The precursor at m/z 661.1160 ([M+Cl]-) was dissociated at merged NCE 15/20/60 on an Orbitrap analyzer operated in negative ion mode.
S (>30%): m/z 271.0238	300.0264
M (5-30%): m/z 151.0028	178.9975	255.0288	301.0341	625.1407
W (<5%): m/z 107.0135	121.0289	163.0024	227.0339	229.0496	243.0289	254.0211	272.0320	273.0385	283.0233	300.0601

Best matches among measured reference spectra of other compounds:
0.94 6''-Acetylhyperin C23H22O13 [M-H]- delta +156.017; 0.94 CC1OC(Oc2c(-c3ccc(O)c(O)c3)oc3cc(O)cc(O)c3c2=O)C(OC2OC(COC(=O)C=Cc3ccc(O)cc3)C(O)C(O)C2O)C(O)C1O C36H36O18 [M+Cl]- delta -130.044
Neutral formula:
C27H30O17
What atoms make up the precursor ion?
C27H30ClO17-
What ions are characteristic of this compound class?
151.0028 = flavonoid A-ring RDA ion (1,3A-)
Ring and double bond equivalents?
13
Compound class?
Phenylpropanoids and polyketides / Flavonoids
Identify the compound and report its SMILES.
O=c1c(OC2OC(COC3OC(CO)C(O)C(O)C3O)C(O)C(O)C2O)c(-c2ccc(O)c(O)c2)oc2cc(O)cc(O)c12
Common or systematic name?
Quercetin 3-gentiobioside
In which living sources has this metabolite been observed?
Vicia faba, Vachellia tortilis and 20 more
